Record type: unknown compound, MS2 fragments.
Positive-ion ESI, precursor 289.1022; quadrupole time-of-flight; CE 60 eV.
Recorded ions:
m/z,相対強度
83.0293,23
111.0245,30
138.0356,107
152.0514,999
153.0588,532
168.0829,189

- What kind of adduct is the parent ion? [M+H]+
- Give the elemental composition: C12H17FN2O3S
- Suggested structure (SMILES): N1(c2ccc(F)cc2OC)CCN(S(C)(=O)=O)CC1
